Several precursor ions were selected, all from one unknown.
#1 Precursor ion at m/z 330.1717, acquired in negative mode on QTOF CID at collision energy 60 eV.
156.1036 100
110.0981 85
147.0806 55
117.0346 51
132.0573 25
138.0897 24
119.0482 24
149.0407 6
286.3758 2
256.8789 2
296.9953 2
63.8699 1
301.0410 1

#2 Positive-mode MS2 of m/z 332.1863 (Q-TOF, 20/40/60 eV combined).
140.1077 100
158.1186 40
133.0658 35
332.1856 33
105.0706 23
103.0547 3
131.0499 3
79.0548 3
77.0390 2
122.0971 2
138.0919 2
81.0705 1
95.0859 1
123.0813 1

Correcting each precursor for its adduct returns 331.1790 from 330.1717 as [M-H]-, 331.1790 from 332.1863 as [M+H]+.
Formula: C19H25NO4
Fragments: from the [M-H]- precursor, 156.1036 C8H14NO2-, 147.0806 C10H11O-, 132.0573 C9H8O-, 117.0346 C8H5O-, 110.0981 C7H12N-
Smiles: c12ccccc1C(CC(=O)N1CCCCC1CCC(=O)O)CCO2
